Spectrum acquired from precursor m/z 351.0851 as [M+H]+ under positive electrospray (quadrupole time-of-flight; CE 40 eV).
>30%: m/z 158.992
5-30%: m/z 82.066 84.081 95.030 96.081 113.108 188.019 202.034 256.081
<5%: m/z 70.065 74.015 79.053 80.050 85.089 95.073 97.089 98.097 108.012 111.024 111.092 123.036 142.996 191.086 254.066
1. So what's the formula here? C13H19FN2O4S2
2. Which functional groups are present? sulfonamide; benzene ring; piperidine; aryl fluoride
3. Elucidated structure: CS(=O)(=O)NCC1CCCCN1S(=O)(=O)c1ccccc1F
